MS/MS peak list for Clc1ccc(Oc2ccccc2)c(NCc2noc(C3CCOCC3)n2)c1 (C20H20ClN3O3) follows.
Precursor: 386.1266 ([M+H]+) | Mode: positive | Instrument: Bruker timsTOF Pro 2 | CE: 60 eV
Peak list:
91.055=100|196.076=30 (C13H10NO+)|180.033=21 (C8H7ClN3+)|154.006=19 (C7H5ClNO+)|164.014=14|99.000=13 (C5H4Cl+)|126.995=11 (C6H4ClO+)|181.041=9|153.022=9|137.003=7|214.042=5 (C13H9ClN+)|168.081=5 (C12H10N+)|145.064=4|111.000=4 (C6H4Cl+)|163.006=4|179.073=4 (C13H9N+)
